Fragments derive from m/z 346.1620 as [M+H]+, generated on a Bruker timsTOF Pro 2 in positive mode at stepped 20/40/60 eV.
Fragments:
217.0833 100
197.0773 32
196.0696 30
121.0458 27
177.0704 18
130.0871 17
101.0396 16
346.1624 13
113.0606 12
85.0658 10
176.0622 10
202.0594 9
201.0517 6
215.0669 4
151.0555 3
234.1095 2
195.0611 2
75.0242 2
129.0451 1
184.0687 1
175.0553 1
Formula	C20H21F2NO2
Smiles	O=C(NC(Cc1cccc(F)c1)c1cccc(F)c1)C1CCOCC1
